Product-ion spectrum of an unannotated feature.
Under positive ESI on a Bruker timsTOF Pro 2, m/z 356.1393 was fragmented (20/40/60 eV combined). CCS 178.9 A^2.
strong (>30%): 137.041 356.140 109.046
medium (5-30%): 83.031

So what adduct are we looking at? [M+H]+. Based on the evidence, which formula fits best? C17H17F4N3O. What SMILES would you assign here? Cc1cc(C(=O)N2CCCC(c3ncc(C(F)(F)F)[nH]3)C2)ccc1F. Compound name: 1-(4-fluoro-3-methylbenzoyl)-3-[5-(trifluoromethyl)-1H-imidazol-2-yl]piperidine.
